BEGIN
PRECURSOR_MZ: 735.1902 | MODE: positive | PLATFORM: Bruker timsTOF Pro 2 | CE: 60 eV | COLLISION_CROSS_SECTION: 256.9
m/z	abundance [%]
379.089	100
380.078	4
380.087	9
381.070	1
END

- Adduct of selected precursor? [2M+Na]+
- Neutral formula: C19H17FN2O2S
